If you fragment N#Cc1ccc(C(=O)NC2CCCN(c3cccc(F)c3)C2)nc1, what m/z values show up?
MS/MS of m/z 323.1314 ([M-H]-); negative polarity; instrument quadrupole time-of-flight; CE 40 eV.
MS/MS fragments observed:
103.0300,100; 103.0339,24; 191.1086,7; 117.0448,5; 110.0409,4; 171.0422,3; 117.0469,3
Collision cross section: 182.2
